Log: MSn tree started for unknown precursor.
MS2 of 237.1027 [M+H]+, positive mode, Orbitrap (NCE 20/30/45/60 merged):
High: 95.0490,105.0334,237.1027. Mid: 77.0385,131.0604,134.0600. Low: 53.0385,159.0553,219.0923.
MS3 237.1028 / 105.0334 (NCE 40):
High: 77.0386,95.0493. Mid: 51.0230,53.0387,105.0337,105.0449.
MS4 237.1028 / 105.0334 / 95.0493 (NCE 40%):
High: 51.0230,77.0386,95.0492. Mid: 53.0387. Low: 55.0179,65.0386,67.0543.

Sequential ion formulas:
C15H13N2O+, minus C8H8N2 gives C7H5O+
Q: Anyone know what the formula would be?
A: C15H12N2O
Q: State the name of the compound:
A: N-(1H-indol-5-yl)benzamide
Q: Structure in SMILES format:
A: O=C(Nc1ccc2[nH]ccc2c1)c1ccccc1
